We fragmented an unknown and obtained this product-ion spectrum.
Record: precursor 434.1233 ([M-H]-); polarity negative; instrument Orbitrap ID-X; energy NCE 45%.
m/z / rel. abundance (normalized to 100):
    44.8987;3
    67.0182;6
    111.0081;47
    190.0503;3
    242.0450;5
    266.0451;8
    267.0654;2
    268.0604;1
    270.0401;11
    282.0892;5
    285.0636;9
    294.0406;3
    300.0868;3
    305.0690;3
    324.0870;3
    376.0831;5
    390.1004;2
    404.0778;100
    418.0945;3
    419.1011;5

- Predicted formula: C24H21NO7
- Putative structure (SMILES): COc1cc(-c2c(NC(=O)c3ccco3)oc3c(C)cccc3c2=O)cc(OC)c1OC
